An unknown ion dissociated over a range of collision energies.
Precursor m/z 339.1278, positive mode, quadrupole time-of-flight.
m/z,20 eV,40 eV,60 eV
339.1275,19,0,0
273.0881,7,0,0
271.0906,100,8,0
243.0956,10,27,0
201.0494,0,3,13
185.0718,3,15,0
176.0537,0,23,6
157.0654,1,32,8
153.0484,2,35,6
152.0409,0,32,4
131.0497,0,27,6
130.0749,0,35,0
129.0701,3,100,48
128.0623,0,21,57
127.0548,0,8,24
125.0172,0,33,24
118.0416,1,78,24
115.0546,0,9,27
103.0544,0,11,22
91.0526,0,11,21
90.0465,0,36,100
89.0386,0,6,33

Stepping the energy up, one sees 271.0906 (C15H15N2OS+) lose its lead to 90.0465 (C7H6+).
Q: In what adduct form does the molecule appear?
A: [M+H]+
Q: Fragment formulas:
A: 271.0906 C15H15N2OS+, 243.0956 C14H15N2S+, 201.0494 C11H9N2S+, 185.0718 C11H9N2O+, 157.0654 C11H9O+, 153.0484 C7H9N2S+, 152.0409 C7H8N2S+, 125.0172 C5H5N2S+
Q: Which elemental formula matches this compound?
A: C18H18N4OS
Q: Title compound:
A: N-cyclopropyl-4-[(1H-imidazol-1-yl)methyl]-N-(4-methyl-1,3-thiazol-2-yl)benzamide
Q: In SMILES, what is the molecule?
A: Cc1csc(N(C(=O)c2ccc(Cn3ccnc3)cc2)C2CC2)n1
